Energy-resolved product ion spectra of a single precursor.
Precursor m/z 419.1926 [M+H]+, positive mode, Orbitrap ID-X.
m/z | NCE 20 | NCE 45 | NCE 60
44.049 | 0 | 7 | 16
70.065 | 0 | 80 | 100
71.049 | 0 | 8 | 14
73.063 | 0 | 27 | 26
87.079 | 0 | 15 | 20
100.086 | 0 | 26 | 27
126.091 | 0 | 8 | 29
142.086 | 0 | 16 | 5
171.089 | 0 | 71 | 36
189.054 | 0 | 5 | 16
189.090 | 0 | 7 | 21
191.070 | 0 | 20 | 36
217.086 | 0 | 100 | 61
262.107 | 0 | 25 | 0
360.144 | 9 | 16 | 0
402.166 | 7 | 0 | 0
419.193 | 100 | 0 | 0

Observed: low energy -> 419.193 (C20H27N4O6+) base peak; high energy -> 70.065 (C4H8N+) base peak.
{"formula": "C20H26N4O6", "smiles": "CCc1cc(=O)oc2cc(OC(C)C(=O)NC(CCCN=C(N)N)C(=O)O)ccc12", "name": "EiM08-08824"}
